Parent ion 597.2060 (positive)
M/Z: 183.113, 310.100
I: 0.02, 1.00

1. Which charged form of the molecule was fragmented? [2M+Na]+
2. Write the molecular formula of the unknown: C15H17N3OS
3. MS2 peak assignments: 310.100 C15H17N3NaOS+
4. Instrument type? Bruker timsTOF Pro 2
5. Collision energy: 40 eV
6. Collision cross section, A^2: 245.8
